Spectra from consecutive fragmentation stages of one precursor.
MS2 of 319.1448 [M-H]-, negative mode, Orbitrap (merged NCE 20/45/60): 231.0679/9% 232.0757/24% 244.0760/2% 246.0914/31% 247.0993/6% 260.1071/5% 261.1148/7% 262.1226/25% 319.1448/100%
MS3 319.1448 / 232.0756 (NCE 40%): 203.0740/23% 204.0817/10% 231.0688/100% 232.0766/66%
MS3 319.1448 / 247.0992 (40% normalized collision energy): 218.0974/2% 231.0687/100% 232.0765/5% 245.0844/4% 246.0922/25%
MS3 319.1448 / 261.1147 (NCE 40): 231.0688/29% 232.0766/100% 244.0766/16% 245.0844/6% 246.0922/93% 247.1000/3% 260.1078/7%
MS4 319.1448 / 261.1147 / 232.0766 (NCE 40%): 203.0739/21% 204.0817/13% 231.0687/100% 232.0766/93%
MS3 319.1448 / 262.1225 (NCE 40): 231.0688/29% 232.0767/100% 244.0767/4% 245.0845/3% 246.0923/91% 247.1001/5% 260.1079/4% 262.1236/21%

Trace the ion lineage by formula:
C20H19N2O2-, minus C4H9NO gives C16H10NO-
C20H19N2O2-, minus C3H6NO gives C17H13NO-
C20H19N2O2-, minus C2H4NO gives C18H15NO-, minus C2H5 gives C16H10NO-
C20H19N2O2-, minus C2H3NO gives C18H16NO-
1. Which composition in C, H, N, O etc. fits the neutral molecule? C20H20N2O2
2. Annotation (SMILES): N1(C)C(=O)CCC1c1c(-c2cccc(OC)c2)[nH]c2ccccc12
